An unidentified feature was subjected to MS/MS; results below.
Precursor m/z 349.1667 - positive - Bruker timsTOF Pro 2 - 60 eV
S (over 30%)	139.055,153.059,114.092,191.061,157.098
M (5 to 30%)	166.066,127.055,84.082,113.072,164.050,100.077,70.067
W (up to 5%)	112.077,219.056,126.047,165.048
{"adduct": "[M+H]+", "formula": "C20H20N4O2", "smiles": "N#Cc1nc(-c2cccc3ccccc23)oc1NCCN1CCOCC1", "name": "5-{[2-(morpholin-4-yl)ethyl]amino}-2-(naphthalen-1-yl)-1,3-oxazole-4-carbonitrile"}
